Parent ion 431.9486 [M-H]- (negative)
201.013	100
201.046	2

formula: C14H13BrFN3O3S2
smiles: CN1c2ccc(F)cc2N(CCNC(=O)c2cc(Br)cs2)S1(=O)=O
instrument: Orbitrap ID-X
collision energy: 20% (normalized)
